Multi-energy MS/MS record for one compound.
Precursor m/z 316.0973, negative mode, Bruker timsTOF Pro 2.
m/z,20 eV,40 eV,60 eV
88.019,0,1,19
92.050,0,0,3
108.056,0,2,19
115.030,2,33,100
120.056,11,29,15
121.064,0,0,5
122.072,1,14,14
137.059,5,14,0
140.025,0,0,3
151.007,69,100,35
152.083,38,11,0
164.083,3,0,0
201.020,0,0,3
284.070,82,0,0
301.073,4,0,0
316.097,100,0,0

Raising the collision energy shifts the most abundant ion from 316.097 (C15H15ClN5O-) to 115.030 (C7H3N2-).
Which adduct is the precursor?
[M-H]-
Formula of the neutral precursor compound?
C15H16ClN5O
Suggested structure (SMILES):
COC1CC(c2nc(C)n[nH]2)N(c2ccc(C#N)c(Cl)c2)C1
